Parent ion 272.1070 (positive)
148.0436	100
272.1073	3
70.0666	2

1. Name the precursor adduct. [M+H]+
2. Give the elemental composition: C11H17N3O3S
3. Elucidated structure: CS(=O)(=O)N1CCCC1c1noc(C2CCC2)n1
4. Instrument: Bruker timsTOF Pro 2
5. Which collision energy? 20 eV
6. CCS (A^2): 156.9
